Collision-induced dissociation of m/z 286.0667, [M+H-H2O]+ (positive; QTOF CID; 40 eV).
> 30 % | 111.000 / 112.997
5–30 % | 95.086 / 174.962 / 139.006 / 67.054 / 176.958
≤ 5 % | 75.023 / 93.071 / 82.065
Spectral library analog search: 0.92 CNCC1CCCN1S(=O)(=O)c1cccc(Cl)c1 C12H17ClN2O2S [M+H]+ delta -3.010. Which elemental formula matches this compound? C13H18ClNO3S. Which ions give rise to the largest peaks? 174.962 C6H4ClO2S+, 111.000 C6H4Cl+, 95.086 C7H11+, 93.071 C7H9+, 82.065 C5H8N+, 75.023 C6H3+, 67.054 C5H7+. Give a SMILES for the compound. O=S(=O)(NCC(O)C1CCCC1)c1cccc(Cl)c1.
